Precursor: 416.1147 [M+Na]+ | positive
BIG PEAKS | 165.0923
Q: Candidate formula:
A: C19H23NO6S
Q: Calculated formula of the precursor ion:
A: C19H23NNaO6S+
Q: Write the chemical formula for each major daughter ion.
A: 165.0923 C10H13O2+
Q: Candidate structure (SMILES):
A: c1c(CN(C)S(=O)(=O)c2ccc3c(c2)OCCO3)c(C)cc(OC)c1OC
Q: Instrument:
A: Bruker timsTOF Pro 2
Q: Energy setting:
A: 40 eV
Q: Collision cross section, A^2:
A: 198.7
